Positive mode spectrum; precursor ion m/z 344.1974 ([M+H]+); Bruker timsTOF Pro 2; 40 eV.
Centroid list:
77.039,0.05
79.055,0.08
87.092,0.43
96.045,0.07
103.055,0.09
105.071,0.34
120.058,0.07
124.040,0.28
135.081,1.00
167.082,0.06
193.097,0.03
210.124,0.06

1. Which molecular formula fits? C19H25N3O3
2. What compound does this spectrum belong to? 1-{4-[1-(3-methoxyphenyl)ethyl]piperazin-1-yl}-2-(5-methyl-1,2-oxazol-3-yl)ethan-1-one
3. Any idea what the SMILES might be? o1nc(CC(=O)N2CCN(C(C)c3cccc(OC)c3)CC2)cc1C
